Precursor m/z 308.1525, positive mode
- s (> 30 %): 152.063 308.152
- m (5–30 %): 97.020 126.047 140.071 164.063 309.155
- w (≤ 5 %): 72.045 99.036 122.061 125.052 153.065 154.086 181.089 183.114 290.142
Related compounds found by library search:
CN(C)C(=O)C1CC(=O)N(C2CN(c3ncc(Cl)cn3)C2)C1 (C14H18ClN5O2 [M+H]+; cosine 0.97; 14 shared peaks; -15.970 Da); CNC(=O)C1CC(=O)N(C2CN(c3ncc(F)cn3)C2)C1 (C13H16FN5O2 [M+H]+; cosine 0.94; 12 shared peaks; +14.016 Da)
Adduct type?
[M+H]+
Candidate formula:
C14H18FN5O2
Fragmentation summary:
164.063 C8H7FN3+, 152.063 C7H7FN3+, 140.071 C7H10NO2+, 126.047 C5H5FN3+, 97.020 C4H2FN2+
Functional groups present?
amide, lactam, pyrimidine, aryl fluoride
What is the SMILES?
CN(C)C(=O)C1CC(=O)N(C2CN(c3ncc(F)cn3)C2)C1
Which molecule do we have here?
1-[1-(5-fluoropyrimidin-2-yl)azetidin-3-yl]-N,N-dimethyl-5-oxopyrrolidine-3-carboxamide
Instrument:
Bruker timsTOF Pro 2
Which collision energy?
stepped 20/40/60 eV
Collision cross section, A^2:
161.9
